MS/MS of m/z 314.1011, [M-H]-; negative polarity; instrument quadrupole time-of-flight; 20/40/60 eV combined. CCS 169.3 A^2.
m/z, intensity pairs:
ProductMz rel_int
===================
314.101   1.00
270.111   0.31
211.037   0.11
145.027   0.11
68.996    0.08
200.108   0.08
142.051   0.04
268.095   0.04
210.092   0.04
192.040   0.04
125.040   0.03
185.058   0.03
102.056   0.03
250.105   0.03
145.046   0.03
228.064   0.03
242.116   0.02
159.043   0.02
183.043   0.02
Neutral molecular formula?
C15H16F3NO3
Putative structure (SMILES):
CC(C(=O)O)N(C)C(=O)C1CC1c1ccccc1C(F)(F)F
